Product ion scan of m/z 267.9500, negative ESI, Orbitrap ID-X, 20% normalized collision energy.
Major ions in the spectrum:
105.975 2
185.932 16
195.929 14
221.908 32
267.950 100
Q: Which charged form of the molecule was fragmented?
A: [M-H]-
Q: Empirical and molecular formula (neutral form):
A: C7H8ClNO4S2
Q: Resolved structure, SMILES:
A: N(C(=O)OCC)S(=O)(=O)c1ccc(Cl)s1
